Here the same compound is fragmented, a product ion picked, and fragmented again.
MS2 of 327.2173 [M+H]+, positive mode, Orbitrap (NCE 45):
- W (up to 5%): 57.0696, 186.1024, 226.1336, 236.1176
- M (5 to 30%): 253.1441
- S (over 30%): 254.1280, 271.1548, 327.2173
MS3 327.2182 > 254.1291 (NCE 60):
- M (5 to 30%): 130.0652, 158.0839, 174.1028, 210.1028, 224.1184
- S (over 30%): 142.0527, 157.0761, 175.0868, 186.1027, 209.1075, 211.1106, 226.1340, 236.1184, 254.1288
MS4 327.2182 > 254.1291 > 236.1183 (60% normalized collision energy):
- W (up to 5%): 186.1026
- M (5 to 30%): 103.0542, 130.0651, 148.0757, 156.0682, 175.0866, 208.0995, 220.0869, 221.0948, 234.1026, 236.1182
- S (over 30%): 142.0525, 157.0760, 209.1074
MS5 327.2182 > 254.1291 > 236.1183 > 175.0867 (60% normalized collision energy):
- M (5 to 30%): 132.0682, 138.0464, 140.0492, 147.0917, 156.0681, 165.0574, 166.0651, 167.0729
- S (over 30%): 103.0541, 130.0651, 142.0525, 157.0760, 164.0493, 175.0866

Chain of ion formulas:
C19H27N4O+ -(C4H11N)-> C15H16N3O+ -(H2O)-> C15H14N3+
1. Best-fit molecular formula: C19H26N4O
2. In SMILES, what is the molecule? CC(C)(C)NC(=O)C1CCN(c2ccc3c(C)cc(C)nc3n2)C1
